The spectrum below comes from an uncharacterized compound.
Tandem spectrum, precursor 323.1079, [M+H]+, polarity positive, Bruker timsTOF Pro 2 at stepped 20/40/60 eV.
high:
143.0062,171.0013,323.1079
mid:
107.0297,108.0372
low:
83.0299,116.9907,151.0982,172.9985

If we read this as [M+H]+, the neutral should be 323.1079 - 1.0073 = 322.1006 Da.
We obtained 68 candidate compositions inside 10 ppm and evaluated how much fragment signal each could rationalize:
C11H17F2N4O3P 0.0 ppm, 98%
C12H17ClF2N4O2 -0.6 ppm, 98%
C15H16ClFN4O +3.0 ppm, 98%
Both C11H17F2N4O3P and C15H16ClFN4O rationalize the MS/MS pattern to the same extent, and the correct formula is C15H16ClFN4O (+3.0 ppm, RDBE 9).
Product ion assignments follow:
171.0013 C8H5ClFO+, loss of C7H12N4
143.0062 C7H5ClF+, loss of C8H12N4O
108.0372 C7H5F+, loss of C8H12ClN4O
107.0297 C7H4F+, loss of C8H13ClN4O
Structural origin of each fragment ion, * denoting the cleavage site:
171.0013 *C(=O)c1ccc(C)c(Cl)c1F
143.0062 *c1ccc(C)c(Cl)c1F
108.0372 *c1ccc(C)c(*)c1F
107.0297 *c1ccc(C)c(*)c1F
Compound: Cc1nc(C2CCN(C(=O)c3ccc(C)c(Cl)c3F)C2)n[nH]1; Formula: C15H16ClFN4O
